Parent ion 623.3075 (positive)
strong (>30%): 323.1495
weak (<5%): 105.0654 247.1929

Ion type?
[2M+Na]+
Suggest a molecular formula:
C16H20N4O2
Which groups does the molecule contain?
amide, benzene ring, pyrazole
What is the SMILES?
Cc1ccc(C(=O)N(C)C)cc1NC(=O)c1cnn(C)c1C
Instrument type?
Bruker timsTOF Pro 2
Energy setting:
60 eV
Collision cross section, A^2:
249.5
